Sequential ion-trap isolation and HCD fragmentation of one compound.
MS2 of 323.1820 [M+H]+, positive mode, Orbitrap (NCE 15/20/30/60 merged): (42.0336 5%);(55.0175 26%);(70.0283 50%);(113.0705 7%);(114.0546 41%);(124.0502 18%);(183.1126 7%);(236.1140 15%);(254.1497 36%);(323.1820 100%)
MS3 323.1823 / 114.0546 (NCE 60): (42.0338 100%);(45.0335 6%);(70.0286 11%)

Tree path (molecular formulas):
C14H23N6O3+, minus C9H15N5O gives C5H8NO2+
Proposed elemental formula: C14H22N6O3
Translate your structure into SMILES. O=C(CCn1cncn1)N1CCN(C(=O)N2CCOCC2)CC1
Compound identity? 4-({4-[3-(1H-1,2,4-triazol-1-yl)propanoyl]-1-piperazinyl}carbonyl)morpholine
